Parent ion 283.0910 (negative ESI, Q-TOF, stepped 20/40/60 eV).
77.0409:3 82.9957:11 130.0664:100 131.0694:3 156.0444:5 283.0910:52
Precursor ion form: [M-H-H2O]-. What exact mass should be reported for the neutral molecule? 302.1089. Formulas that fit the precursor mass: C16H18N2O2S (-0.2 ppm), C15H20ClFO3 (+1.1 ppm), C9H15FN8OS (+4.9 ppm), C13H17ClF2N4 (-7.1 ppm); 48 CHNOPSFCl formulas within 10 ppm. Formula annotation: C16H18N2O2S. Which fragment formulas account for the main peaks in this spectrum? 156.0444 C10H6NO-; 130.0664 C9H8N-; 82.9957 C4H3S-. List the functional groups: alcohol, urea, benzene ring, thiophene. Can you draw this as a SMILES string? CC(NC(=O)NC1c2ccccc2CC1O)c1cccs1.
